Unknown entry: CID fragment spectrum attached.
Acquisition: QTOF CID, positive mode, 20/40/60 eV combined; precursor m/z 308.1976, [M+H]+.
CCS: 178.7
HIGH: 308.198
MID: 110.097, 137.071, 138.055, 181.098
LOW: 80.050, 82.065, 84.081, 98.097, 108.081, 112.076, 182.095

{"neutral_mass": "307.1896", "formula": "C16H25N3O3", "groups": "amide, tertiary amine, piperidine, morpholine", "smiles": "CCCc1cc(C(=O)N2CCOC3CCN(CC)CC32)no1"}
